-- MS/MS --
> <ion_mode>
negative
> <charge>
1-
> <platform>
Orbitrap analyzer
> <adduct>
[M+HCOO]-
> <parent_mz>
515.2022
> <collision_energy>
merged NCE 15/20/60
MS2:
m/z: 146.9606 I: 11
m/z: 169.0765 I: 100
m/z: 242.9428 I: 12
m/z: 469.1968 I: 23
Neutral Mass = 470.2042
Formula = C24H25F3N6O
Groups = urea; pyridine; piperidine; trifluoromethyl
Smiles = O=C(NC1CCN(c2ccc(C(F)(F)F)cn2)CC1)N1CC=C(c2c[nH]c3ncccc23)CC1
